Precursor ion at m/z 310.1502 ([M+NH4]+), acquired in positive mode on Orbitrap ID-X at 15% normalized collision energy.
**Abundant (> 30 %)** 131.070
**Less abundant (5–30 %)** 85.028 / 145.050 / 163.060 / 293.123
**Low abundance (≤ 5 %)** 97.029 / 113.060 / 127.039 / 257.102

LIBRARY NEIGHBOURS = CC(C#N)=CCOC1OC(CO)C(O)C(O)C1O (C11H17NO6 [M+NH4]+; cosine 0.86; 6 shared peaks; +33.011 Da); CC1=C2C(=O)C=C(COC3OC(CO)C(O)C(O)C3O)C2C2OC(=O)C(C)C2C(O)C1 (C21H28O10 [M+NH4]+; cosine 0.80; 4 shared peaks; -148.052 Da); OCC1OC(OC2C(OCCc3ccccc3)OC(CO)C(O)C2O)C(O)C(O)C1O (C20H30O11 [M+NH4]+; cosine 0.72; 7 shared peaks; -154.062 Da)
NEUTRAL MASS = 292.1158
CANDIDATE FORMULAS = C13H24O3S2 (-1.1 ppm), C12H20O8 (+1.9 ppm), C11H18F2N4OS (-1.9 ppm), C14H17FN4S (+2.0 ppm); 13 CHNOPSFCl formulas within 5 ppm
FORMULA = C12H20O8
FRAGMENTS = 293.123 C12H21O8+, 163.060 C6H11O5+, 145.050 C6H9O4+, 131.070 C6H11O3+, 85.028 C4H5O2+
NP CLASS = Terpenoids / Monoterpenoids
SMILES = O=C1OCC(C)(C)C1OC1OC(CO)C(O)C(O)C1O
NAME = Pantoyl lactone glucoside
REPORTED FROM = Lygodium japonicum
